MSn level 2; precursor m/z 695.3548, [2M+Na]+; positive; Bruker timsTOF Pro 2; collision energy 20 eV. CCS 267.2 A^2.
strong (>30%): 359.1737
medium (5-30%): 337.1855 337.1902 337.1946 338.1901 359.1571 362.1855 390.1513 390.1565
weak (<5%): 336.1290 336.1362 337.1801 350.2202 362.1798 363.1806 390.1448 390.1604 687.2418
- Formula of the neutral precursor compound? C21H24N2O2
- Double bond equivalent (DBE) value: 11
